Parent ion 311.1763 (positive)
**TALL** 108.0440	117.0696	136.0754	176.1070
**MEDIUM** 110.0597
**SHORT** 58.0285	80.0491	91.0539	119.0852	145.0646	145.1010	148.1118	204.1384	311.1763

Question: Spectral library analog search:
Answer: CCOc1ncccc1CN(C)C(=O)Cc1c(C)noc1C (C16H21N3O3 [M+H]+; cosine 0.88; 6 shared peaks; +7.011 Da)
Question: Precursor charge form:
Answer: [M+H]+
Question: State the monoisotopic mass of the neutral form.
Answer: 310.1681
Question: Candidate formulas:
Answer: C16H23FN2O3 (-0.8 ppm), C11H24ClFN6O (+2.0 ppm), C19H22N2O2 (+2.9 ppm), C9H23FN8OS (-3.0 ppm), C11H26N4O4S (+5.0 ppm); 14 CHNOPSFCl formulas within 5 ppm
Question: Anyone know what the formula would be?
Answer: C19H22N2O2
Question: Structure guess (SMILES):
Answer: CCOc1ncccc1CN(C)C(=O)C1(c2ccccc2)CC1
Question: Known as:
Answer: N-[(2-ETHOXYPYRIDIN-3-YL)METHYL]-N-METHYL-1-PHENYLCYCLOPROPANE-1-CARBOXAMIDE
Question: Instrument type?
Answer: Orbitrap ID-X
Question: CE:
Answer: NCE 30
